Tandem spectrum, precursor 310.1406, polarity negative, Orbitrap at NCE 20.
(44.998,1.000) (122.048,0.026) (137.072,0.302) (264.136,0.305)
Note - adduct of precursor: [M+HCOO]-. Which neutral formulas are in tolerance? C11H21F2N3S (-0.1 ppm), C13H19N3O3 (-0.9 ppm), C8H20ClN7O (+2.3 ppm), C7H20N7O2P (+3.0 ppm). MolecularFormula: C13H19N3O3. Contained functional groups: methoxy, urea, pyridine. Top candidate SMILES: COc1ccc(NC(=O)NCC2CCCO2)c(C)n1.
